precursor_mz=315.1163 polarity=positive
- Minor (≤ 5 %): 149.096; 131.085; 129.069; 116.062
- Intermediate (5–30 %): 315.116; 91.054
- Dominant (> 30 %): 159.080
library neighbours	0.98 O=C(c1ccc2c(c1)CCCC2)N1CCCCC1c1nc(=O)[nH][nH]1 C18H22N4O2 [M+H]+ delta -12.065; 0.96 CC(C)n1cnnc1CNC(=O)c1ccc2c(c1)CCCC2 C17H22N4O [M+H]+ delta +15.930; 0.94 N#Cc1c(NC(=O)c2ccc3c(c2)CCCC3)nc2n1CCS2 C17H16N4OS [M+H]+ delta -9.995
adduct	[M+H]+
neutral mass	314.1089
formula	C17H18N2O2S
rdbe	10
smiles	CC(=O)c1sc(NC(=O)c2ccc3c(c2)CCCC3)nc1C
instrument	Orbitrap ID-X
collision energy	merged NCE 20/30/60
